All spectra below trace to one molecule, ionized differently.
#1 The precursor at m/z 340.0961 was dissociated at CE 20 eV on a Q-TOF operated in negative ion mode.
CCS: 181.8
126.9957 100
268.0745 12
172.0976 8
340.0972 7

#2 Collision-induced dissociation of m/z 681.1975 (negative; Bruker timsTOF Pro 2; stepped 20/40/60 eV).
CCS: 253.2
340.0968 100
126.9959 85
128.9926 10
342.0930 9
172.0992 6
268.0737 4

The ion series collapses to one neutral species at 341.1034 from 340.0961 as [M-H]-; 341.1024 from 681.1975 as [2M-H]-.
1. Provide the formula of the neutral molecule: C16H20ClNO5
2. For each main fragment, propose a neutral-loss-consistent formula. from the [M-H]- precursor, 268.0745 C13H15ClNO3-; 172.0976 C8H14NO3-; 126.9957 C6H4ClO-
3. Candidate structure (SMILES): O=C(O)CCN(C(=O)COc1ccccc1Cl)C1CCOCC1
